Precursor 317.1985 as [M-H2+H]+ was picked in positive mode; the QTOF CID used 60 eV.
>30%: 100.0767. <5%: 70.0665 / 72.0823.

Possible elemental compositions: C17H26N4O2 (+4.1 ppm), C12H27ClN8 (+6.8 ppm), C22H26N2 (-8.6 ppm); 14 CHNOPSFCl formulas within 10 ppm
Composition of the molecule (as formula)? C17H26N4O2
Annotate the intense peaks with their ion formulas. 100.0767 C5H10NO+, 70.0665 C4H8N+
Please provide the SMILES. Cc1ccc(CCNC(=O)NCCNC(=O)C2CCCC2)cn1
